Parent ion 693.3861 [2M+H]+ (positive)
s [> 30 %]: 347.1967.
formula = C19H26N2O4
fragments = 347.1967 C19H27N2O4+
instrument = Bruker timsTOF Pro 2
collision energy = 20 eV
ccs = 263.1
